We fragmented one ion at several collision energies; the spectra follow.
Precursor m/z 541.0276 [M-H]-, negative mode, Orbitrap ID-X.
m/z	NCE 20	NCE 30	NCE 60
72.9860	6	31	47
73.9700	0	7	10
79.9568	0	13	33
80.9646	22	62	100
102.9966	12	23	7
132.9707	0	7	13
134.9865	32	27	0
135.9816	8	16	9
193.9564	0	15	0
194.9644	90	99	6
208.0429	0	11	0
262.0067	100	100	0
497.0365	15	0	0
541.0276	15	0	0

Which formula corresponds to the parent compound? C18H18N6O8S3
Please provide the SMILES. O=C(O)C1=C(CSc2nnnn2CS(=O)(=O)O)CSC2C(NC(=O)C(O)c3ccccc3)C(=O)N12
Compound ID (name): Cefonicid
